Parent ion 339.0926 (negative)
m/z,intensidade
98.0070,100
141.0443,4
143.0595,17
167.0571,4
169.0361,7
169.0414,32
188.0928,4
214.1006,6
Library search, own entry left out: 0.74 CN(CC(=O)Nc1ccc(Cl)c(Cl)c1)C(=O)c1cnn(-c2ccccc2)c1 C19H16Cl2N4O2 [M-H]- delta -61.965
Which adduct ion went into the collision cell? [M-H]-
Molecule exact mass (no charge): 340.0994
MolecularFormula: C17H16N4O2S
Can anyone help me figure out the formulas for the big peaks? 169.0414 C10H5N2O-, 98.0070 C4H4NS-
Propose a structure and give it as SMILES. CCNC(=O)c1cc(NC(=O)c2cnc(C)s2)nc2ccccc12
MS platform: Bruker timsTOF Pro 2
Energy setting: 60 eV
Collision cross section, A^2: 187.1
